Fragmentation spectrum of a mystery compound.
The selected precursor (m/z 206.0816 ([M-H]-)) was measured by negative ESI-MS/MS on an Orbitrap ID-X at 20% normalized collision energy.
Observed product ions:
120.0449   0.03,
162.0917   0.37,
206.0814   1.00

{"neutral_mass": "207.0895", "precursor_ion": "C11H12NO3-", "fragments": "162.0917 C10H12NO-", "neutral_losses": "CO2 (carbon dioxide) to 162.0917", "formula": "C11H13NO3", "rdbe": "6", "groups": "carboxylic acid; amide; benzene ring", "smiles": "CC(C)(NC(=O)c1ccccc1)C(=O)O", "name": "N-benzoyl-2-methylalanine"}
